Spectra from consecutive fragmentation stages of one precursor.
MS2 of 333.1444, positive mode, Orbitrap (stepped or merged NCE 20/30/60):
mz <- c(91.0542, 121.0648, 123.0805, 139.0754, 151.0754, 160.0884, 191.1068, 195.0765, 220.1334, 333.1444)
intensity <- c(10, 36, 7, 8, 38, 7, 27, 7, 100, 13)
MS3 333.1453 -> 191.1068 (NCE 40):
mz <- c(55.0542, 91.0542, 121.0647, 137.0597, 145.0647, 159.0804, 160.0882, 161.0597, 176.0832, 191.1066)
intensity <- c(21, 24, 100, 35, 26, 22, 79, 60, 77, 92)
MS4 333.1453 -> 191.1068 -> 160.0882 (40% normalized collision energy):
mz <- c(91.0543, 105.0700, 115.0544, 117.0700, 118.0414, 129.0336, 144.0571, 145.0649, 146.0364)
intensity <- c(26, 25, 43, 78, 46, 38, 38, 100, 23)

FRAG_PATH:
C17H21N2O5+ -(C5H6N2O3)-> C12H15O2+ -(CH3O)-> C11H12O+
adduct: [M+H]+
formula: C17H20N2O5
smiles: COc1ccc(OC)c(C2CCCN2Cc2nc(C(=O)O)co2)c1
